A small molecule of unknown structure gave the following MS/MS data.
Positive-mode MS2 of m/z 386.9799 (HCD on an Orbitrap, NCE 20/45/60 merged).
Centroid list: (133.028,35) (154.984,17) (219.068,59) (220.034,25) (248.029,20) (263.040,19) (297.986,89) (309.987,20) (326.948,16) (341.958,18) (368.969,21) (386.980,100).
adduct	[M+H]+
formula	C17H11BrN2O2S
smiles	O=C1OC(Nc2nc(-c3cccc(Br)c3)cs2)c2ccccc21
